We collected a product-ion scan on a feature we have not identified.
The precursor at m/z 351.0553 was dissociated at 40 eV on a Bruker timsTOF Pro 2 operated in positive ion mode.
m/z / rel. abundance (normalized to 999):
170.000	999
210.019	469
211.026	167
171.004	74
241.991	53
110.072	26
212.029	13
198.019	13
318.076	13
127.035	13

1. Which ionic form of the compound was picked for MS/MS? [M+H]+
2. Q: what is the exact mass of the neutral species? 350.0471
3. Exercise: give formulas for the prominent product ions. 241.991 C10H6F2NS2+; 210.019 C10H6F2NS+
4. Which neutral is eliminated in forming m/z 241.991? C5H7N3
5. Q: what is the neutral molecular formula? C15H12F2N4S2
6. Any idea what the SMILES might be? Fc1cccc(F)c1-c1csc(CSc2nnc(C3CC3)[nH]2)n1
7. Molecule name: 3-cyclopropyl-5-({[4-(2,6-difluorophenyl)-1,3-thiazol-2-yl]methyl}sulfanyl)-4H-1,2,4-triazole
